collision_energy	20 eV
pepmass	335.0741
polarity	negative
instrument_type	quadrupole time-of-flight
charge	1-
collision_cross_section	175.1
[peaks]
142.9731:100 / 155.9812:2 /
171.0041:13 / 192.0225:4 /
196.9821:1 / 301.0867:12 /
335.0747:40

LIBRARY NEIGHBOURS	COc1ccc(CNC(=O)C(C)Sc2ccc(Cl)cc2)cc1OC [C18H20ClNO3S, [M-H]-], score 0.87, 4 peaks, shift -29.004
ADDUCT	[M-H]-
CANDIDATE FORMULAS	C12H20N2O5S2 (0.0 ppm), C15H17ClN4OS (+0.6 ppm), C11H22ClFO6S (+1.2 ppm), C9H15F3N2O8 (+9.9 ppm); 103 CHNOPSFCl formulas within 10 ppm
FORMULA	C15H17ClN4OS
SMILES	CC(Sc1ccc(Cl)cc1)C(=O)NCc1nnc2n1CCC2
NAME	2-[(4-chlorophenyl)sulfanyl]-N-({5H,6H,7H-pyrrolo[2,1-c][1,2,4]triazol-3-yl}methyl)propanamide
